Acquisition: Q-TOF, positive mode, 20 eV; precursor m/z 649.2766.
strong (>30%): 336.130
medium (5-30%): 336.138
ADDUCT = [2M+Na]+
FORMULA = C17H19N3O3
